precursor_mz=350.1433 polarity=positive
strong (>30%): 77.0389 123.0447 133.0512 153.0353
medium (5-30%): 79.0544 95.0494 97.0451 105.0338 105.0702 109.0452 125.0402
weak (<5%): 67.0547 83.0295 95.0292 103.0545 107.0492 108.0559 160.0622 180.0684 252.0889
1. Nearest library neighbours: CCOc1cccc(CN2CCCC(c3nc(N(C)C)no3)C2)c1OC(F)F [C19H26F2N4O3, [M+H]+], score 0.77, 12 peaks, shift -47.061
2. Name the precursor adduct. [M+H]+
3. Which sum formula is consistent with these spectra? C16H17F2N5O2
4. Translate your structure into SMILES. CCOc1cccc(CNc2ncnc3c2cnn3C)c1OC(F)F
5. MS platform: Bruker timsTOF Pro 2
6. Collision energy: 60 eV
7. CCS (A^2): 177.1
